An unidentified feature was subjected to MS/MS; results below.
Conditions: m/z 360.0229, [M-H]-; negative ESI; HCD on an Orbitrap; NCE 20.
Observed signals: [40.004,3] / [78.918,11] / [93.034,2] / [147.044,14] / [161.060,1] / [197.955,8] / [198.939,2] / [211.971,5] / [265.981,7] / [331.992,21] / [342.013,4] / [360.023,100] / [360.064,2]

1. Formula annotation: C17H16BrNO3
2. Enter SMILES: O=C(NCC1(O)CCOc2ccccc21)c1cccc(Br)c1
